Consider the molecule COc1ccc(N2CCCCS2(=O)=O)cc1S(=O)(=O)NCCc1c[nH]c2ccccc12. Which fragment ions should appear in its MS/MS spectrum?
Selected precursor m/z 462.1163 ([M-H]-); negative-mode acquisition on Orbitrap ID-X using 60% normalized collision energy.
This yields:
61.9698 (2.6)
61.9876 (5.2)
63.9617 (100.0)
64.9695 (9.0)
77.9647 (5.0)
78.9725 (2.4)
79.9803 (17.2)
159.0912 (3.5)
176.0941 (37.3)
186.0087 (2.2)
199.0168 (2.8)
212.0241 (5.7)
225.0323 (3.5)
240.0557 (3.2)
255.0789 (22.7)
319.0407 (3.3)
